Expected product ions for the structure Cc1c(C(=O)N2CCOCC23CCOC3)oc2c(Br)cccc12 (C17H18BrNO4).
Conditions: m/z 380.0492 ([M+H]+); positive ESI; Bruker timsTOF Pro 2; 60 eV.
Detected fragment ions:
- tall [over 30%]: 102.0465, 180.9649, 236.9548
- medium [5 to 30%]: 83.0491, 101.0391, 114.0468, 208.9594
- short [up to 5%]: 130.0415, 158.0368, 192.9651
